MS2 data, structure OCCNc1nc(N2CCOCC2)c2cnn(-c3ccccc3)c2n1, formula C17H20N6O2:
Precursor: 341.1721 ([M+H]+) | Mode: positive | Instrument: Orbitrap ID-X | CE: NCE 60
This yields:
44.0493:265[C2H6N+] 168.0553:255 170.0709:207 184.0866:300 194.0708:348 209.0819:424[C12H9N4+] 210.0770:300[C11H8N5+] 211.0974:702 236.0927:587[C13H10N5+] 279.1351:390[C15H15N6+] 297.1457:200[C15H17N6O+] 323.1613:999[C17H19N6O+]
